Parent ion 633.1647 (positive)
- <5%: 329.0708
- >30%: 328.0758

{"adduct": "[2M+Na]+", "neutral_mass": "305.0863", "formula": "C16H13F2NO3", "instrument": "Bruker timsTOF Pro 2", "collision_energy": "stepped 20/40/60 eV", "ccs": "232.8"}
